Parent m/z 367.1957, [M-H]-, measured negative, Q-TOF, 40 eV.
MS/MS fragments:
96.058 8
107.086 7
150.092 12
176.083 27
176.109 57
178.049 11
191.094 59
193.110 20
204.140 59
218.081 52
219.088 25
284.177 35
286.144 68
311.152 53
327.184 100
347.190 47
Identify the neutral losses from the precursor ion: FH (hydrogen fluoride) to 347.190. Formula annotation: C18H26F2N4O2. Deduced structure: CC1CC(NC(=O)C2CC(F)(F)CCC2(C)C)C(=O)N1c1cnn(C)c1.
